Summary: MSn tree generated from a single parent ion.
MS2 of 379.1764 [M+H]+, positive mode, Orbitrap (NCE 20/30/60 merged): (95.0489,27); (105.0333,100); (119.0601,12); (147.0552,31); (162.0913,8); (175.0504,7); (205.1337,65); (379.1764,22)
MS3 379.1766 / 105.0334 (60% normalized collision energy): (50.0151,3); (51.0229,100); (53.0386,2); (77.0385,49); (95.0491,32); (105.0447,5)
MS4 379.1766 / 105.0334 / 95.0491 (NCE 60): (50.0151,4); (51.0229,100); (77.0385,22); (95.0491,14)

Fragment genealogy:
C21H23N4O3+, minus C14H18N4O2 gives C7H5O+
- Give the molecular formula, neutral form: C21H22N4O3
- Putative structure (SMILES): O=C(Cn1c(=O)[nH]c2ccccc21)N1CCCN(C(=O)c2ccccc2)CC1
